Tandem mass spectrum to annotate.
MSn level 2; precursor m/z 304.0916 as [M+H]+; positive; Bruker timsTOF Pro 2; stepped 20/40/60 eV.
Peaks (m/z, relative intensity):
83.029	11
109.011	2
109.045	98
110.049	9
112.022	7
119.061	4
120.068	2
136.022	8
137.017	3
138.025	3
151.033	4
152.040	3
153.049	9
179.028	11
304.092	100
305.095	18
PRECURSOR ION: C15H15FN3OS+
DIAGNOSTIC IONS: 109.045 = fluorobenzyl
FORMULA: C15H14FN3OS
RDBE: 10
GROUPS: amide; benzene ring; thiophene; pyrazole; aryl fluoride
SMILES: Cc1nn(C)c2sc(C(=O)NCc3ccc(F)cc3)cc12
